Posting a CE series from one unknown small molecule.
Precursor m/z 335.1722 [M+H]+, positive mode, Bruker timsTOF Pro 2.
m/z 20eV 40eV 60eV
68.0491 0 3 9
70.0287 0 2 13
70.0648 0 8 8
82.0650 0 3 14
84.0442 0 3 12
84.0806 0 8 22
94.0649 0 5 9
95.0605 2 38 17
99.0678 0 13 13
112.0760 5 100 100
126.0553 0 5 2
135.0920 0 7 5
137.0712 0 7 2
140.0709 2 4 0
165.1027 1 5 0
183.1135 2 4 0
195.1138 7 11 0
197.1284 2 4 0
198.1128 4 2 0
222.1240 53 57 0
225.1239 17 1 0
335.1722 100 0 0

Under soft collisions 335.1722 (C16H23N4O4+) leads; under hard collisions 112.0760 (C6H10NO+) leads.
What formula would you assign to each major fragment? 225.1239 C11H17N2O3+, 222.1240 C11H16N3O2+, 195.1138 C10H15N2O2+, 112.0760 C6H10NO+, 95.0605 C5H7N2+, 84.0806 C5H10N+, 84.0442 C4H6NO+, 82.0650 C5H8N+
Anyone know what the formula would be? C16H22N4O4
Which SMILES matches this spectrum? N1(Cc2cc(COC)on2)CC(C)OC(c2nc(C3CC3)no2)C1
